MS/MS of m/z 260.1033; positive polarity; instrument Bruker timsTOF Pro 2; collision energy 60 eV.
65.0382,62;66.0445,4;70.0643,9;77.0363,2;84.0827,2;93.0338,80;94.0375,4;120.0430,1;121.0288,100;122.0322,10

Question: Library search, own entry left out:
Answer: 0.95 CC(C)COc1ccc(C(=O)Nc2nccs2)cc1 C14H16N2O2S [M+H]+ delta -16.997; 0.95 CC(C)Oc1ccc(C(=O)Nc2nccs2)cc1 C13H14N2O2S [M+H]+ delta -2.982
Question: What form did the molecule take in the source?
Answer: [M+H]+
Question: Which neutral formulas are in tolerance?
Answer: C13H13N3O3 (+1.3 ppm), C6H19ClN5O2P (-1.8 ppm), C10H14FN3O4 (-3.1 ppm), C13H16ClF2N (+8.1 ppm), C7H18ClN3O5 (+9.7 ppm); 21 CHNOPSFCl formulas within 10 ppm
Question: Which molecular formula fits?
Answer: C13H13N3O3
Question: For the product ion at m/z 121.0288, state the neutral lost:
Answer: C6H9N3O
Question: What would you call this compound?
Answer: 2-hydroxy-N-[1-(1,2,4-oxadiazol-3-yl)cyclobutyl]benzamide
Question: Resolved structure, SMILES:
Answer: O=C(NC1(c2ncon2)CCC1)c1ccccc1O
